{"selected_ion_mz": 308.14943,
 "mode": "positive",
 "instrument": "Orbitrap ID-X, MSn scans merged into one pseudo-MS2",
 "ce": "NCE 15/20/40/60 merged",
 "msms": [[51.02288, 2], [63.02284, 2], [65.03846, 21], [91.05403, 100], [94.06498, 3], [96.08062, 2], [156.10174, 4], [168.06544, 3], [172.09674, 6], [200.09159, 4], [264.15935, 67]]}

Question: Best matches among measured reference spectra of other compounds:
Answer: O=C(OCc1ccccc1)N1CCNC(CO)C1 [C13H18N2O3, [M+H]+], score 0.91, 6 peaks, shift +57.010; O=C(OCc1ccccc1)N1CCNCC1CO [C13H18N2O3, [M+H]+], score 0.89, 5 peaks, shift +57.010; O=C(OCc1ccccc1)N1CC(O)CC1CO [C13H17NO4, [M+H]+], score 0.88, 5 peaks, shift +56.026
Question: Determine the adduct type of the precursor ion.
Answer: [M+H]+
Question: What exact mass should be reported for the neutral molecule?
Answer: 307.1420
Question: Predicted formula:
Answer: C16H21NO5
Question: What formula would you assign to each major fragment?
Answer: 264.15935 C15H22NO3+, 172.09674 C8H14NO3+, 156.10174 C8H14NO2+, 91.05403 C7H7+, 65.03846 C5H5+
Question: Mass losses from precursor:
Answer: CO2 (carbon dioxide) to 264.15935
Question: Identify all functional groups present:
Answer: ester, alcohol, methoxy, carbamate, benzene ring, piperidine
Question: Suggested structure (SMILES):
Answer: COC(=O)C1CCC(CO)N(C(=O)OCc2ccccc2)C1
